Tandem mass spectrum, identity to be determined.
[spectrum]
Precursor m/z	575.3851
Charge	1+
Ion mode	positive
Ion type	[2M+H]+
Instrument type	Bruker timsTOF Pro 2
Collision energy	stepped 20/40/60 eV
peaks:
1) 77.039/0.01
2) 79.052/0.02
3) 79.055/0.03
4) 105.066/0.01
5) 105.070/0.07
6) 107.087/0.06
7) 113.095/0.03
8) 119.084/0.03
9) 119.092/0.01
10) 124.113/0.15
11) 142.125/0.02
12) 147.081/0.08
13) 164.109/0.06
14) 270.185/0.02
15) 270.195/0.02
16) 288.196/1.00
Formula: C18H25NO2
Smiles: Cc1ccc(CCC(=O)N2CCC(O)C23CCCC3)cc1
